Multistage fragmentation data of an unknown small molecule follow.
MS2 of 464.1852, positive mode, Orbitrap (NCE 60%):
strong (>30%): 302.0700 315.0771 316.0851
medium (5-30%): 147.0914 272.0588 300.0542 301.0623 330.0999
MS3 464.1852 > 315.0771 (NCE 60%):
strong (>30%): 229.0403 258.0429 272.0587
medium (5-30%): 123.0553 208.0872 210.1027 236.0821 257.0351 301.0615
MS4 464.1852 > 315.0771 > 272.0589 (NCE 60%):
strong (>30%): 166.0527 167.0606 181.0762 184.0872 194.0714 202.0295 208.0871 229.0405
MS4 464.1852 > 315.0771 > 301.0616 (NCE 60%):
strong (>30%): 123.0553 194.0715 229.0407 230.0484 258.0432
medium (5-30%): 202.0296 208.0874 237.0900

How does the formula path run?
C25H27ClN5O2+ -(C9H13N2)-> C16H14ClN3O2+ -(C2H3O)-> C14H11ClN3O+
C25H27ClN5O2+ -(C9H13N2)-> C16H14ClN3O2+ -(CH2)-> C15H12ClN3O2+
What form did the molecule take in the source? [M+H]+. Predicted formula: C25H26ClN5O2. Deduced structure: COc1cc(OC)c(-c2cn3ccc(N4CCC(NCc5ccncc5)C4)cc3n2)cc1Cl.
